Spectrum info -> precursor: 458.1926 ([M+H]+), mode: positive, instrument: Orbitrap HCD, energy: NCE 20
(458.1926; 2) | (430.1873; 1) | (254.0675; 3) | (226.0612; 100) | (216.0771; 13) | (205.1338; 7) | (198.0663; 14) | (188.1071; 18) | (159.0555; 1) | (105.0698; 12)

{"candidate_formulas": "C24H23N7O3 (-2.0 ppm), C14H32N7O6PS (-4.2 ppm), C14H32ClF3N5O4P (+4.5 ppm); 97 CHNOPSFCl formulas within 5 ppm", "formula": "C24H23N7O3", "fragments": "205.1338 C12H17N2O+, 188.1071 C12H14NO+, 105.0698 C8H9+", "smiles": "O=C(Cn1cnc2c(nnn2-c2ccccc2)c1=O)NCc1ccccc1CN1CCCC1=O"}
